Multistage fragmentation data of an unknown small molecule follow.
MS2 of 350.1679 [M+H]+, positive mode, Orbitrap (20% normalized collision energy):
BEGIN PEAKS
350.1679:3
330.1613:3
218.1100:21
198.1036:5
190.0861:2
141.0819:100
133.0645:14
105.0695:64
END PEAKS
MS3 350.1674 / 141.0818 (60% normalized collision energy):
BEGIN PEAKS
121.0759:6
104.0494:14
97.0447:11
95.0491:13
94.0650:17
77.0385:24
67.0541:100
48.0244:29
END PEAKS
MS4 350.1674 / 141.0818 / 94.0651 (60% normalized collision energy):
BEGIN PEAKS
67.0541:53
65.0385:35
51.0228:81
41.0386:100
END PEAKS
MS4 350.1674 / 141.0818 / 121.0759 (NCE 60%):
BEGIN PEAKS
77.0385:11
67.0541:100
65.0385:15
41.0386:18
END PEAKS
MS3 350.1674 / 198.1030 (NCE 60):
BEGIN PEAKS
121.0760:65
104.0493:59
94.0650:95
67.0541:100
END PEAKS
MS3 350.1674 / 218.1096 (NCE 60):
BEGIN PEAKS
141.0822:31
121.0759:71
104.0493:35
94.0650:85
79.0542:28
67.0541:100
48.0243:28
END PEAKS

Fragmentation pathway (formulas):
C18H22F2N3O2+, minus C11H12FNO2 gives C7H10FN2+, minus CH2FN gives C6H8N+
C18H22F2N3O2+, minus C11H12FNO2 gives C7H10FN2+, minus FH gives C7H9N2+
C18H22F2N3O2+, minus C6H10F2O2 gives C12H12N3+
C18H22F2N3O2+, minus C9H8O gives C9H14F2N3O+
Which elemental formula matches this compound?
C18H21F2N3O2
Candidate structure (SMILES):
O=C(CCc1ccccc1)NCc1nc(C2CCC(F)(F)CC2)no1
